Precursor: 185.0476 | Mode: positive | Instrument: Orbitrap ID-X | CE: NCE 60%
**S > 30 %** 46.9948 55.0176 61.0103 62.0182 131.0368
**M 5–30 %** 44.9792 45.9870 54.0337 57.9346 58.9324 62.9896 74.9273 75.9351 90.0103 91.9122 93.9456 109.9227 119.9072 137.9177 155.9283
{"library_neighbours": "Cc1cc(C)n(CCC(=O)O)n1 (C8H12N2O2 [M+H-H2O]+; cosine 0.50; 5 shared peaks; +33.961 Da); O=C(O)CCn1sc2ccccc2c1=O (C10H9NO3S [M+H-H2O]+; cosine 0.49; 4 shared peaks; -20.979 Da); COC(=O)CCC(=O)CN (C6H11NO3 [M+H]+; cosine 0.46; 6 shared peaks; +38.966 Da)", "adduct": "[M+H-H2O]+", "candidate_formulas": "C8H11ClN2O2 (-0.1 ppm), C7H11N2O3P (+0.8 ppm), C6H7FN4O3 (+3.3 ppm); 4 CHNOPSFCl formulas within 5 ppm", "formula": "C8H11ClN2O2", "fragments": "131.0368 C5H8ClN2+; 55.0176 C3H3O+", "smiles": "c1(C)c(Cl)c(C)nn1CCC(=O)O"}
